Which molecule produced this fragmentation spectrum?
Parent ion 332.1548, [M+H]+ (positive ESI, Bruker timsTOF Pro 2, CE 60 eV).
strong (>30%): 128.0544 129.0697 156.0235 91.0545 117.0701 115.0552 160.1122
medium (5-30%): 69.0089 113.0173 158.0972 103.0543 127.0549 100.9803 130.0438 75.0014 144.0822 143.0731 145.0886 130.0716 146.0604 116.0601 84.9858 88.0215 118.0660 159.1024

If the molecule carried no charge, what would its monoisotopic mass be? 331.1467
Parent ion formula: C16H22N5OS+
Exercise: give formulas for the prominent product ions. 156.0235 C5H6N3OS+, 129.0697 C10H9+, 91.0545 C7H7+
Peak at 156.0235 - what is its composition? C5H6N3OS+
Loss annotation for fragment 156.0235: C11H16N2
Any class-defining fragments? 91.0545 = benzyl/tropylium
Best-fit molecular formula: C16H21N5OS
Ring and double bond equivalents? 9
Functional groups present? tertiary amine, urea, benzene ring, pyrrolidine
Enter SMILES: CCc1nnc(NC(=O)NC2CCN(C)C2c2ccccc2)s1
What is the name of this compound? 3-(5-ethyl-1,3,4-thiadiazol-2-yl)-1-(1-methyl-2-phenylpyrrolidin-3-yl)urea
